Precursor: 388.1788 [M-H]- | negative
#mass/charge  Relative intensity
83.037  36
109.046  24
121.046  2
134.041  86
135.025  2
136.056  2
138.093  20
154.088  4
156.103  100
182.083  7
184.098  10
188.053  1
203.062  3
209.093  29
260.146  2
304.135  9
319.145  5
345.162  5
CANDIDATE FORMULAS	C19H24FN5O3 (-0.6 ppm), C14H27N7O4S (+4.0 ppm), C19H27N5O2S (-6.3 ppm), C17H21F2N9 (-7.0 ppm), C14H30ClF2N5OS (+8.5 ppm); 76 CHNOPSFCl formulas within 10 ppm
FORMULA	C19H24FN5O3
FRAGMENTS	156.103 C8H14NO2-; 138.093 C8H12NO-; 134.041 C8H5FN-; 109.046 C7H6F-; 83.037 C2H3N4-
RDBE	10
GROUPS	carboxylic acid, amide, benzene ring, piperidine, aryl fluoride
SMILES	Cc1nnnn1C(Cc1ccc(F)cc1)C(=O)N1CCCC(CCC(=O)O)C1
INSTRUMENT	Bruker timsTOF Pro 2
COLLISION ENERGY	40 eV
CCS	185.6
